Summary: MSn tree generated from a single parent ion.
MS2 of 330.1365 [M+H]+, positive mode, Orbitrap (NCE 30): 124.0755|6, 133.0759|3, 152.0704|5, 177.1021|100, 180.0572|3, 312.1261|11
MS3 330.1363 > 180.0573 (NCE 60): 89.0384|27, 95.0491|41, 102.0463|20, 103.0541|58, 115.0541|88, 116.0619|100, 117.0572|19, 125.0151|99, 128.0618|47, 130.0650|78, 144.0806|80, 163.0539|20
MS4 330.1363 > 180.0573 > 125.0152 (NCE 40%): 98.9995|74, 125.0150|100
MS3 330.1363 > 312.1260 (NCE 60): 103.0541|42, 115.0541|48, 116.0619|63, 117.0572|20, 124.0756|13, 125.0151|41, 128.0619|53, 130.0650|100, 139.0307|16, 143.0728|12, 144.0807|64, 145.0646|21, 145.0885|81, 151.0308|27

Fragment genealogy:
C18H21ClN3O+ -(C8H10N2O)-> C10H11ClN+ -(C3H5N)-> C7H6Cl+
C18H21ClN3O+ -(H2O)-> C18H19ClN3+
FORMULA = C18H20ClN3O
SMILES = CCc1ccnc(C(=O)N2CCNC(c3ccc(Cl)cc3)C2)c1
